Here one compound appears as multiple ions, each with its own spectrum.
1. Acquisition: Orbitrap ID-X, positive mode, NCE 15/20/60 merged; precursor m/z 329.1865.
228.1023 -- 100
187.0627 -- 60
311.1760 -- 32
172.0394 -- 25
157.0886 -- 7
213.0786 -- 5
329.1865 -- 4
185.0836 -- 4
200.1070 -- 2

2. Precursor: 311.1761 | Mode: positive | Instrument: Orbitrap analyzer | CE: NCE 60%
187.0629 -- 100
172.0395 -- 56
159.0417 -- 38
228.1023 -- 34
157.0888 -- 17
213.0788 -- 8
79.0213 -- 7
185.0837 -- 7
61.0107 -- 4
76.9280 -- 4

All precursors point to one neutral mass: 328.1792 from 329.1865 as [M+H]+; 328.1794 from 311.1761 as [M+H-H2O]+.
Q: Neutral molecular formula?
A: C19H24N2O3
Q: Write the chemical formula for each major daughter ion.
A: from the [M+H]+ precursor, 311.1760 C19H23N2O2+, 228.1023 C14H14NO2+, 213.0786 C13H11NO2+, 187.0627 C11H9NO2+, 157.0886 C11H11N+
Q: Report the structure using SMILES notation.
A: COc1ccc2c(c1)c(C(=O)NCC(O)C1CC1)c(C)n2C1CC1
